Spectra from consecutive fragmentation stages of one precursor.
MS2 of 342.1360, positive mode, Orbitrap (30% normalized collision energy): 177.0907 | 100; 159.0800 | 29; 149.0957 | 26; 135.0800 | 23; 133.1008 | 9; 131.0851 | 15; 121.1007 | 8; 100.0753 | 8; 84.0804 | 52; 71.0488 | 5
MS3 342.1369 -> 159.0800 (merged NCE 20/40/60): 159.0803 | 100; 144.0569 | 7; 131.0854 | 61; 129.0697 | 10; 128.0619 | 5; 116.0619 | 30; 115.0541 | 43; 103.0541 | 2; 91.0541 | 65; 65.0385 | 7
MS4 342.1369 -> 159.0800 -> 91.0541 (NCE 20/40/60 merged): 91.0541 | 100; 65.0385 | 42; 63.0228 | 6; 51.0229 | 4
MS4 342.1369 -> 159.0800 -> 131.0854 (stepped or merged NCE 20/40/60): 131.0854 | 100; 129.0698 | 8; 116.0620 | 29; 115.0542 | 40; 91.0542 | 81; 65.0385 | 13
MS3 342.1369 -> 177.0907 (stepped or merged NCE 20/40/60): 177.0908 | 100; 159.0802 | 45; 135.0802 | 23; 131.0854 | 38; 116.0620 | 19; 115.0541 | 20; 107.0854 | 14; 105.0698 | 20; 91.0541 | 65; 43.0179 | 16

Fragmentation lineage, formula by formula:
C16H24NO5S+ -(C5H13NO4S)-> C11H11O+ -(CO)-> C10H11+
C16H24NO5S+ -(C5H11NO3S)-> C11H13O2+
Adduct	[M+H]+
Formula	C16H23NO5S
Smiles	Cc1cc(C)c(S(=O)(=O)N(C)C2CCOC2)c(C)c1CC(=O)O
